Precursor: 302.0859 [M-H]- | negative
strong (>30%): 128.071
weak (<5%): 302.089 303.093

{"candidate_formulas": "C16H17NO3S (+0.9 ppm), C9H23ClN3O2PS (-1.8 ppm), C10H23Cl2N3OS (-2.4 ppm), C11H12F3N5O2 (-3.7 ppm), C8H14ClN9O2 (-9.0 ppm); 46 CHNOPSFCl formulas within 10 ppm", "formula": "C16H17NO3S", "fragments": "128.071 C6H10NO2-", "name": "1-[2-(1-benzothiophen-3-yl)acetyl]piperidine-4-carboxylic acid", "smiles": "c1(CC(=O)N2CCC(C(=O)O)CC2)csc2ccccc12", "instrument": "Bruker timsTOF Pro 2", "collision_energy": "stepped 20/40/60 eV", "ccs": "189.1"}
